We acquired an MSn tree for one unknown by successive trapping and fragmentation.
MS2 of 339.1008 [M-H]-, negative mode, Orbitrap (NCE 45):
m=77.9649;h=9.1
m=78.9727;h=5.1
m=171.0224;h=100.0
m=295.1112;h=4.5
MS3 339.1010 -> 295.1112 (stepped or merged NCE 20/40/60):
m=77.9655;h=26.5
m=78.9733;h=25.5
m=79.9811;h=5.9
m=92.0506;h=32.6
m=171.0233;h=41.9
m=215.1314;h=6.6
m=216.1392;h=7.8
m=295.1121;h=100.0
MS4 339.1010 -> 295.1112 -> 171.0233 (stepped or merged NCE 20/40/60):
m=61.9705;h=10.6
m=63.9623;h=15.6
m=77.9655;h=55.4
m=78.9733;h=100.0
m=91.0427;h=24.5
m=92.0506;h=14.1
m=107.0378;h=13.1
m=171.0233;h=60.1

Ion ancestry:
C15H19N2O5S- -(CO2)-> C14H19N2O3S- -(C8H12O)-> C6H7N2O2S-
FORMULA: C15H20N2O5S
SMILES: c1(NC(=O)CCC2CC(C)(C)OC2=O)ccc(S(N)(=O)=O)cc1
NAME: 3-(5,5-dimethyl-2-oxooxolan-3-yl)-N-(4-sulfamoylphenyl)propanamide
